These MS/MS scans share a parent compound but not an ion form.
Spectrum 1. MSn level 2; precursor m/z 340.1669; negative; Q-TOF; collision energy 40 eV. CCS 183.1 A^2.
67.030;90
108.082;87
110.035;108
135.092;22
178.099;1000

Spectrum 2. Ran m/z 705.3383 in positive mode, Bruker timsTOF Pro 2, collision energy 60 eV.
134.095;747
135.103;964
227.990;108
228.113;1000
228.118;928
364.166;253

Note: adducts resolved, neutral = 341.1742 from 340.1669 as [M-H]-; 341.1745 from 705.3383 as [2M+Na]+.
FORMULA: C19H23N3O3
FRAGMENTS: from the [M-H]- precursor, 178.099 C9H12N3O-; 110.035 C4H4N3O-; 67.030 C3H3N2-
SMILES: CC(CNC(=O)c1ccnn1C1CCCC1)(C(=O)O)c1ccccc1
